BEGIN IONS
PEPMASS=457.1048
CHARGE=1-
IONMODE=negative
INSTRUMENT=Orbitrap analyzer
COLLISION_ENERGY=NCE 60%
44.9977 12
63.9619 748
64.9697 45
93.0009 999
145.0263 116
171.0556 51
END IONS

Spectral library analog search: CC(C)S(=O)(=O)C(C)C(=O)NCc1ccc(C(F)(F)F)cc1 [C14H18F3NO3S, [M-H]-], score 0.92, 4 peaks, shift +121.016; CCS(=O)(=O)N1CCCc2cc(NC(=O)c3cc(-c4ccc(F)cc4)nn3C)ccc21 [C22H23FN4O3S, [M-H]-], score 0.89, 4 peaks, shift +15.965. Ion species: [M+HCOO]-. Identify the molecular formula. C19H19F3N2O3S. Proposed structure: N1(S(=O)(=O)CC)CCCc2cc(NC(=O)c3ccccc3C(F)(F)F)ccc21.
